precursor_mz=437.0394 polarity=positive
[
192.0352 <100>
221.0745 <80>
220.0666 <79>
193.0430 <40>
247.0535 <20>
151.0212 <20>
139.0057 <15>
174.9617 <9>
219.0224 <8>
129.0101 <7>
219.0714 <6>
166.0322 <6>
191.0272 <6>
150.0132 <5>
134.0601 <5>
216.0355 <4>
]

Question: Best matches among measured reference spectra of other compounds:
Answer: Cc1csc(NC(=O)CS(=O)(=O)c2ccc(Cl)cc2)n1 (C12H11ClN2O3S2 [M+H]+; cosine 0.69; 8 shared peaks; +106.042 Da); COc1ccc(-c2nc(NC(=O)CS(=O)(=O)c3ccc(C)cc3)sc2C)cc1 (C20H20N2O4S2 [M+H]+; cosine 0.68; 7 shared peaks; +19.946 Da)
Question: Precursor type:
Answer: [M+H]+
Question: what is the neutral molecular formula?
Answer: C19H17ClN2O4S2
Question: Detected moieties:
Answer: amide; sulfone; benzene ring; thiazole; aryl chloride
Question: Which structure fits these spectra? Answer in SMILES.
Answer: CCOc1ccc(-c2csc(NC(=O)CS(=O)(=O)c3ccc(Cl)cc3)n2)cc1
Question: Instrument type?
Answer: Orbitrap ID-X
Question: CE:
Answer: NCE 60
